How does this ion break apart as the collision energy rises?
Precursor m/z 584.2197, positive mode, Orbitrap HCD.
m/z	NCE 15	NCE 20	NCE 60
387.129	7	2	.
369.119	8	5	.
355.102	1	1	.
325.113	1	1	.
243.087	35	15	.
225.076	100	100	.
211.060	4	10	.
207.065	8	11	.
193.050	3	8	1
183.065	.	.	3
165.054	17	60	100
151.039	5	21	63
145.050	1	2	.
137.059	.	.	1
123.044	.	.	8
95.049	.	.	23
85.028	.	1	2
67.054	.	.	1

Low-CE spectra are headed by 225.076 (C11H13O5+); high-CE spectra are headed by 165.054 (C9H9O3+).
ADDUCT	[M+NH4]+
FRAGMENTS	243.087 C11H15O6+; 225.076 C11H13O5+; 207.065 C11H11O4+; 165.054 C9H9O3+; 151.039 C8H7O3+; 95.049 C6H7O+
FORMULA	C23H34O16
NP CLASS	Terpenoids / Monoterpenoids
SMILES	CC=C1C(OC2OC(CO)C(O)C(O)C2O)OC=C(C(=O)OC)C1CC(=O)OC1OC(CO)C(O)C(O)C1O
NAME	Methyl glucooleoside
MAIN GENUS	Syringa
